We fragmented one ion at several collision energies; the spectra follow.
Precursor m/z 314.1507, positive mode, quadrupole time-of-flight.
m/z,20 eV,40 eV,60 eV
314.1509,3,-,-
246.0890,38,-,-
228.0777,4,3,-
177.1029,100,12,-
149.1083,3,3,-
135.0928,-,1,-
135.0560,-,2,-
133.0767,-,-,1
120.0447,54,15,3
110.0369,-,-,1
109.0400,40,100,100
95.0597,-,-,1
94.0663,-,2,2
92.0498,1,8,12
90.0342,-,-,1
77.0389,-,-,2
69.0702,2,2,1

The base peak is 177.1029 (C10H13N2O+) when the collision energy is low and 109.0400 (C5H5N2O+) when it is high.
State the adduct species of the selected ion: [M+H]+
Major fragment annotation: 246.0890 C12H12N3O3+, 177.1029 C10H13N2O+, 120.0447 C7H6NO+, 109.0400 C5H5N2O+, 92.0498 C6H6N+
Top-ranked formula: C17H19N3O3
Name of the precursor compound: 3-[1-(1-cyclopropylethyl)-5-methyl-1H-pyrazole-3-amido]benzoic acid
Annotated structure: Cc1cc(C(=O)Nc2cccc(C(=O)O)c2)nn1C(C)C1CC1
